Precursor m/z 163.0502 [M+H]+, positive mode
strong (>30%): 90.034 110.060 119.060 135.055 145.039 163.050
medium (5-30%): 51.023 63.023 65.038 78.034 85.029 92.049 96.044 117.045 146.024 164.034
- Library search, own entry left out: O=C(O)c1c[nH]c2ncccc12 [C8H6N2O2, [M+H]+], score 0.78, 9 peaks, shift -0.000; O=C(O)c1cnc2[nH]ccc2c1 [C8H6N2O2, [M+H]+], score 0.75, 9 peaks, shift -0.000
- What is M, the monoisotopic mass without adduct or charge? 162.0429
- Candidate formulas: C8H6N2O2 (0.0 ppm)
- Which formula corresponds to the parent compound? C8H6N2O2
- Which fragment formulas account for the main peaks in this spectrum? 145.039 C8H5N2O+; 135.055 C7H7N2O+; 119.060 C7H7N2+
- What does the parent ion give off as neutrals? H2O (water) to 145.039, CO (carbon monoxide) to 135.055, CO2 (carbon dioxide) to 119.060
- Top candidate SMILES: n1cc(C(=O)O)c2ccccn12
- MS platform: Orbitrap ID-X, MSn scans merged into one pseudo-MS2
- CE: stepped or merged NCE 20/30/40/60
